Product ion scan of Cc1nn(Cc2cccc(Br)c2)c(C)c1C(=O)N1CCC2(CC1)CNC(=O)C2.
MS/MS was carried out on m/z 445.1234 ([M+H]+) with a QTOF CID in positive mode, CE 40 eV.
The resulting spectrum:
mz = [113.071,139.087,168.965,181.098,291.013,445.124]
height = [3,5,100,17,3,6]
Collision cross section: 210.0
